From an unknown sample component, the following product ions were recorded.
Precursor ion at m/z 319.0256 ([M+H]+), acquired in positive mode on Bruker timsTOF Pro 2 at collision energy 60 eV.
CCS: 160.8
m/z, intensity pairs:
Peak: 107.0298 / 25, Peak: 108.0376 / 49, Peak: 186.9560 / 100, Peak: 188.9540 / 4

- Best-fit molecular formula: C12H13BrF2N2O
- Inferred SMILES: NC(=O)C1CC(F)CN1Cc1cc(F)cc(Br)c1
- What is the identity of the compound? (2S,4R)-1-[(3-bromo-5-fluorophenyl)methyl]-4-fluoropyrrolidine-2-carboxamide
